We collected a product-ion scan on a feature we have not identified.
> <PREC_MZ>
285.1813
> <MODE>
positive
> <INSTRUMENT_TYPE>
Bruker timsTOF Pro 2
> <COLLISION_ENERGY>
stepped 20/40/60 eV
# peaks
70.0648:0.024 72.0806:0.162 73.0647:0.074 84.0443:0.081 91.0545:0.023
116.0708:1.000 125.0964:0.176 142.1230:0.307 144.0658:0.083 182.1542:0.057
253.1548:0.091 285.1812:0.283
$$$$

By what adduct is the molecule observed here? [M+H]+
Product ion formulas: 142.1230 C8H16NO+; 125.0964 C8H13O+; 116.0708 C5H10NO2+
Formula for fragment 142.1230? C8H16NO+
What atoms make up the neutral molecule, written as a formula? C14H24N2O4
Groups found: amide, methoxy, carbamate
Which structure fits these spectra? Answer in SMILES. COC(=O)NC(C)(C)C(=O)NC1C2CCOC2C1(C)C
